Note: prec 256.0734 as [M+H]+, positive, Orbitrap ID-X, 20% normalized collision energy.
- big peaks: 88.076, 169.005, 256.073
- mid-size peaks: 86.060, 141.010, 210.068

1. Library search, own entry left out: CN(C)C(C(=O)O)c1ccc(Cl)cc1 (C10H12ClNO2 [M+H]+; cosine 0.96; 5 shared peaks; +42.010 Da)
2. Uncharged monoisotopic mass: 255.0662
3. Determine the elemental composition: C12H14ClNO3
4. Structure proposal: O=C(O)C(c1ccc(Cl)cc1)N1CCOCC1
